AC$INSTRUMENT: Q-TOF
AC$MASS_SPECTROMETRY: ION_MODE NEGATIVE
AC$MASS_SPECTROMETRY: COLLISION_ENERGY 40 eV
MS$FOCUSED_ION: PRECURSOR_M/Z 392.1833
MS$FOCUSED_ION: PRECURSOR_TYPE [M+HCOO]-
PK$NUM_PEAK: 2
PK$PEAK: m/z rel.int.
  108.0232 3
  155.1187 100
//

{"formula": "C18H25N3O4", "fragments": "155.1187 C8H15N2O-", "smiles": "C(NC(=O)N1CCC(CNC(C)=O)CC1)C1COc2ccccc2O1"}
